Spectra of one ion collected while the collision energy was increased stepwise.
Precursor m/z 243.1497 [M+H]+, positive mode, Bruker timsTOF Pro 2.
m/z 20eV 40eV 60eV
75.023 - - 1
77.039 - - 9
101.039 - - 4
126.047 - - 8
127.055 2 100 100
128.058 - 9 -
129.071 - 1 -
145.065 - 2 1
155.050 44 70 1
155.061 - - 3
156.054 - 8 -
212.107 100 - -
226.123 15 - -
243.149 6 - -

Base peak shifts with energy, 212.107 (C14H14NO+) first, then 127.055 (C10H7+) at the top of the ramp.
Formula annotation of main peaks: 226.123 C15H16NO+; 212.107 C14H14NO+; 155.050 C11H7O+; 127.055 C10H7+. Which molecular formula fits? C15H18N2O. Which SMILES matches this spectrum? CC(CN)N(C)C(=O)c1ccc2ccccc2c1.
